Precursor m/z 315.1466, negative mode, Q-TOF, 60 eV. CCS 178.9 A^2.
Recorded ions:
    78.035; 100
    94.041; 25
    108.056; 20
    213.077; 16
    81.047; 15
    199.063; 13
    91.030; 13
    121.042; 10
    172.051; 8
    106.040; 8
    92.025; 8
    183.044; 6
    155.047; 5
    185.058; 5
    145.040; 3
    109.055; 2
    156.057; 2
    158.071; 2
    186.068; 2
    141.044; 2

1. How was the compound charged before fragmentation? [M-H]-
2. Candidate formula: C16H20N4O3
3. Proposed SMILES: Cn1cc(C(NC(=O)c2cccc(C(=O)O)n2)C(C)(C)C)cn1
